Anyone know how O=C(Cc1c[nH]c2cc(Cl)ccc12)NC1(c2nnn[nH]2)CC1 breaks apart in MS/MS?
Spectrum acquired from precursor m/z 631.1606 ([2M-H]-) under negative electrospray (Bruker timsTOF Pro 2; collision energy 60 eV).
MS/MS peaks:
124.0625:80[C4H6N5-] 162.0116:30[C9H5ClN-] 164.0265:14[C9H7ClN-] 190.0067:32[C10H5ClNO-] 245.0488:20[C13H10ClN2O-] 272.0595:100 315.0764:81[C14H12ClN6O-]
CCS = 228.4
